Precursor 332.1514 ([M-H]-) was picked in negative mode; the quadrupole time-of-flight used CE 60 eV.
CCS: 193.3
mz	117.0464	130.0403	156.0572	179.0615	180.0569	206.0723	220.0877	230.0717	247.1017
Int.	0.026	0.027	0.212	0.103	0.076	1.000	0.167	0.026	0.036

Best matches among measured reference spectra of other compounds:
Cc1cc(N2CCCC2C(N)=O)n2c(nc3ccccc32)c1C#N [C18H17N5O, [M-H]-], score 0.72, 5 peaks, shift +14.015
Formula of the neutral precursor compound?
C19H19N5O
Peak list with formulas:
220.0877 C14H10N3-, 206.0723 C13H8N3-, 179.0615 C12H7N2-
Molecular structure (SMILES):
CNC(=O)C1CCCN1c1cc(C)c(C#N)c2nc3ccccc3n12
